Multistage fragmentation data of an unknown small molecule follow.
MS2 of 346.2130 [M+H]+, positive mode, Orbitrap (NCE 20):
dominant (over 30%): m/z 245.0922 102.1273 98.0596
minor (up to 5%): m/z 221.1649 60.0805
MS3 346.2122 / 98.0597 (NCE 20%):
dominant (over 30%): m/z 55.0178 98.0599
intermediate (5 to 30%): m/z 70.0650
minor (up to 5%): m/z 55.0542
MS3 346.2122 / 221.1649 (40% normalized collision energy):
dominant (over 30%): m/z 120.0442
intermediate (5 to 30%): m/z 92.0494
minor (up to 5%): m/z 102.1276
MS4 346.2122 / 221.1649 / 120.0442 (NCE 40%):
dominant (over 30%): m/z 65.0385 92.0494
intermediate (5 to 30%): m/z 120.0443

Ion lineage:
C19H28N3O3+, minus C14H20N2O2 gives C5H8NO+
C19H28N3O3+, minus C6H7NO2 gives C13H21N2O+, minus C6H15N gives C7H6NO+
formula: C19H27N3O3
smiles: CCCN(C(=O)c1ccccc1NC(=O)C1CCCC(=O)N1)C(C)C
